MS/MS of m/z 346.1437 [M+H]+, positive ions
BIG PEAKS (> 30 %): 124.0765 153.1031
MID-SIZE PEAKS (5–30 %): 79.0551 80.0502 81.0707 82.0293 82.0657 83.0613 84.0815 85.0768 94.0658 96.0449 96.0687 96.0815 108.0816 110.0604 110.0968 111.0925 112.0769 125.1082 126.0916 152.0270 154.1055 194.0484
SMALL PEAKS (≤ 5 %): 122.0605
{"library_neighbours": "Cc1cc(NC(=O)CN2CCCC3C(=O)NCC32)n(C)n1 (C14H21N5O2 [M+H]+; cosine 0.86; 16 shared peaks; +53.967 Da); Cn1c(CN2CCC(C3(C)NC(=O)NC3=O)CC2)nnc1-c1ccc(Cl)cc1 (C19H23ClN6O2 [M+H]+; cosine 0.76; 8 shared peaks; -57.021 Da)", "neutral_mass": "345.1356", "formula": "C17H20ClN5O", "diagnostic_ions": "84.0815 = tetrahydropyridinium (piperidine type)", "smiles": "Cn1c(CN2CCCC3C(=O)NCC32)nnc1-c1ccc(Cl)cc1", "instrument": "Bruker timsTOF Pro 2", "collision_energy": "60 eV", "ccs": "186.2"}
